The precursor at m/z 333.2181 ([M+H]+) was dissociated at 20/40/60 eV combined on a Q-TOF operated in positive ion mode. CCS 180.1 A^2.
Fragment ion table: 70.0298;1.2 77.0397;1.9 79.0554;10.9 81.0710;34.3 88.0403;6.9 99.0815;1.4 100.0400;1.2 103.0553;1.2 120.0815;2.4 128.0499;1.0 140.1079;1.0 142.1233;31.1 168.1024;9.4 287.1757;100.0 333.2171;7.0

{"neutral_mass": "332.2100", "fragments": "287.1757 C17H23N2O2+; 142.1233 C8H16NO+; 81.0710 C6H9+", "neutral_losses": "C2H6O (ethanol) to 287.1757", "formula": "C19H28N2O3", "smiles": "CCOC(CNC(=O)N1CCOCC2(CCC2)C1)c1ccccc1"}
